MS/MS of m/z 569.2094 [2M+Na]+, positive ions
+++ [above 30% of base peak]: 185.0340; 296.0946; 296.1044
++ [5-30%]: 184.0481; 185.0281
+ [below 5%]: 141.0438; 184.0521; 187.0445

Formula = C14H15N3O3
Fragments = 185.0340 C10H5N2O2+, 184.0521 C10H6N3O+, 184.0481 C8H7N3NaO+
Smiles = O=C(NC1(C(=O)O)CCCC1)c1cn2ccccc2n1
Instrument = Bruker timsTOF Pro 2
Collision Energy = 40 eV
Ccs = 238.9
